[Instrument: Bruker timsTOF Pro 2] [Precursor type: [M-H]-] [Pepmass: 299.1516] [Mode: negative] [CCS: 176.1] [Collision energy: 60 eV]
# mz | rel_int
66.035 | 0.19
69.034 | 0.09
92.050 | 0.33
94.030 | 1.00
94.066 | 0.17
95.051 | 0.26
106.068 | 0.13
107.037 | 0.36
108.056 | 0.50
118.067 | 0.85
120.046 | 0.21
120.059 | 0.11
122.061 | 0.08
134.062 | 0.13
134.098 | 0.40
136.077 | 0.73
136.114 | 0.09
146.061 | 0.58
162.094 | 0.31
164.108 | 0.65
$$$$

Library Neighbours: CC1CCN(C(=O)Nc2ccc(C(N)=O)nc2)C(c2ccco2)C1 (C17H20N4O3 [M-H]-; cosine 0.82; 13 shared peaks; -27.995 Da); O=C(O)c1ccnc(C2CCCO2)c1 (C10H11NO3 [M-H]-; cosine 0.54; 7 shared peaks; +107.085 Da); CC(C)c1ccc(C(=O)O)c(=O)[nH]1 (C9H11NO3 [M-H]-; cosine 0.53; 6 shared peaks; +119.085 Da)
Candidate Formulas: C16H20N4O2 (+0.8 ppm), C10H26Cl2N6 (-2.4 ppm), C8H25ClN8S (-7.5 ppm), C9H25N4O5P (+8.7 ppm), C12H26ClFN2O3 (-9.1 ppm); 27 CHNOPSFCl formulas within 10 ppm
Formula: C16H20N4O2
Rdbe: 9
Smiles: Cc1nnccc1NC(=O)N1CCC(C)CC1c1ccco1
